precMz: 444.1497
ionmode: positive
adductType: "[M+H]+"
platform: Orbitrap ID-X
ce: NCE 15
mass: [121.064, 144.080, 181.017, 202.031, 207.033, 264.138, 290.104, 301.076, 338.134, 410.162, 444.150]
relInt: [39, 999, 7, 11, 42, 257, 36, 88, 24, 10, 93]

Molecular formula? C24H21N5O2S. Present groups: methoxy, thioether, benzene ring, indole, pyrimidine. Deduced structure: COc1cccc(CSc2nc3nccnc3c(=O)n2CCc2c[nH]c3ccccc23)c1. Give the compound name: 3-[2-(1H-INDOL-3-YL)ETHYL]-2-[(3-METHOXYBENZYL)SULFANYL]-4(3H)-PTERIDINONE.
